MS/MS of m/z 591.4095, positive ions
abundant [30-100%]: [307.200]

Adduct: [2M+Na]+
Neutral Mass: 284.2100
Formula: C15H28N2O3
Fragments: 307.200 C15H28N2NaO3+
Instrument: Bruker timsTOF Pro 2
Collision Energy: 40 eV
Ccs: 233.8
